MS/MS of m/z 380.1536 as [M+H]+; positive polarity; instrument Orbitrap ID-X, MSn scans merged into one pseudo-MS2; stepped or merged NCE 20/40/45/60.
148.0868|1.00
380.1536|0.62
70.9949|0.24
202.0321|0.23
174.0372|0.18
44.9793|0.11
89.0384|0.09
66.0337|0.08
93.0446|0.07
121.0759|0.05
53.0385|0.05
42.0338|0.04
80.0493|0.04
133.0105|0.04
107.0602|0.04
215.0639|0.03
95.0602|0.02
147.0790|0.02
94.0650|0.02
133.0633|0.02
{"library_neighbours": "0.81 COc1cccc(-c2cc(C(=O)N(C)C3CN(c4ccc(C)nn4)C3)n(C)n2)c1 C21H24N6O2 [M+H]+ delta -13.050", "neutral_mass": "379.1467", "formula": "C20H21N5OS", "fragments": "202.0321 C11H8NOS+, 174.0372 C10H8NS+, 148.0868 C8H10N3+", "smiles": "Cc1ccc(N2CC(N(C)C(=O)c3sc(-c4ccccc4)nc3C)C2)nn1"}
